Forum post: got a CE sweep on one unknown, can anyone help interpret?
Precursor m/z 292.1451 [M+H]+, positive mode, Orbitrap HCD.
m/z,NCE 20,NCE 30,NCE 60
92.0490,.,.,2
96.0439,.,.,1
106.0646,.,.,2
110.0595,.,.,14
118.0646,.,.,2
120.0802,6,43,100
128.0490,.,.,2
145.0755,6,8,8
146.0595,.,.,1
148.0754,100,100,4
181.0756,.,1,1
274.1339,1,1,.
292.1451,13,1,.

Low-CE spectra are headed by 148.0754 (C9H10NO+); high-CE spectra are headed by 120.0802 (C8H10N+).
formula	C18H17N3O
smiles	O=C(CCCc1ccccn1)Nc1cnc2ccccc2c1
